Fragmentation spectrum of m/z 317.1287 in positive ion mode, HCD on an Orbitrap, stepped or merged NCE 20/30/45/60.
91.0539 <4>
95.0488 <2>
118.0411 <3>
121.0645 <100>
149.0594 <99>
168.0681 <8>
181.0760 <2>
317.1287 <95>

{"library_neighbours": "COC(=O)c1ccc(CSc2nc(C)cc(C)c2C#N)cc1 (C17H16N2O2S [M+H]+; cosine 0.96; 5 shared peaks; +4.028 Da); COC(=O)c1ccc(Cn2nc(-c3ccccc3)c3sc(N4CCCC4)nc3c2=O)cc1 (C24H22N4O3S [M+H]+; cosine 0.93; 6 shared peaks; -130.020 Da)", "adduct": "[M+H]+", "neutral_mass": "316.1212", "formula": "C20H16N2O2", "fragments": "168.0681 C11H8N2+; 149.0594 C9H9O2+; 121.0645 C8H9O+; 118.0411 C8H6O+; 91.0539 C7H7+", "groups": "ester; benzene ring; imidazole", "smiles": "CC(=O)Oc1ccc(Cn2cnc3cc4ccccc4cc32)cc1"}
